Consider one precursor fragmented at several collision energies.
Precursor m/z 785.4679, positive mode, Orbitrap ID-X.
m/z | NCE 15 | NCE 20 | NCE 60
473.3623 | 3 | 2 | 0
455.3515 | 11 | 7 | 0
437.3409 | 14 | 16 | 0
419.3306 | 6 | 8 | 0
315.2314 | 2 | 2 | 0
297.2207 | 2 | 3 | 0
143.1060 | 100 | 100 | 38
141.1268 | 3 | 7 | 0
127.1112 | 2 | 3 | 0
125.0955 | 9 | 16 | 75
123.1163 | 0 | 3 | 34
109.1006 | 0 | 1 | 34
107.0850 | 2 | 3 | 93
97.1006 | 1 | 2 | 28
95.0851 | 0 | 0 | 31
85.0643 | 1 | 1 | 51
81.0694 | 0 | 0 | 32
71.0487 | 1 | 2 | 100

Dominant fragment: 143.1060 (C8H15O2+) at low energy, 71.0487 (C4H7O+) at high energy.
Question: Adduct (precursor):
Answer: [M+H]+
Question: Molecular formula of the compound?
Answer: C41H68O14
Question: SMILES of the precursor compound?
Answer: CC(C)(O)C1CCC(C)(C2C(O)CC3(C)C4CC(OC5OC(CO)C(O)C(O)C5O)C5C(C)(C)C(OC6OCC(O)C(O)C6O)CCC56CC46CCC23C)O1
Question: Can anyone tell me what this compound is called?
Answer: Astragaloside IV
Question: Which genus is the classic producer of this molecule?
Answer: Astragalus
